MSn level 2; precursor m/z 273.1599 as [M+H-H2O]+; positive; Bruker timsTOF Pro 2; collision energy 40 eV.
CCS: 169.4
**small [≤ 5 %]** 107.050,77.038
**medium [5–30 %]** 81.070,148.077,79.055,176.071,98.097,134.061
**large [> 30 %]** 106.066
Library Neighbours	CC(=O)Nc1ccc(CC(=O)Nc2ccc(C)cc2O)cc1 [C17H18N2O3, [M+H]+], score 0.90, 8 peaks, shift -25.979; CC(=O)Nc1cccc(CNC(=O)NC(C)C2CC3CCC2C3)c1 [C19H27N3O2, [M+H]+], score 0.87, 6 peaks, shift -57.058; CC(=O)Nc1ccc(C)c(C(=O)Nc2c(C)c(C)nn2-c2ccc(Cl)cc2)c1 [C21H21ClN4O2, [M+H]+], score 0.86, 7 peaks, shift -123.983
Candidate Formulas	C16H22N2O3 (+0.5 ppm), C11H23ClN6O (+3.5 ppm), C14H27O4P (-5.2 ppm), C9H19FN8O2 (+5.8 ppm), C12H18N8O (+9.8 ppm); 15 CHNOPSFCl formulas within 10 ppm
Formula	C16H22N2O3
Fragments	176.071 C10H10NO2+, 148.077 C9H10NO+, 134.061 C8H8NO+, 107.050 C7H7O+, 106.066 C7H8N+, 98.097 C6H12N+, 81.070 C6H9+, 79.055 C6H7+
Groups	amide, alcohol, benzene ring
Smiles	CC(=O)Nc1ccc(CC(=O)NC2CCC(O)CC2)cc1
Name	2-(4-acetamidophenyl)-N-(4-hydroxycyclohexyl)acetamide
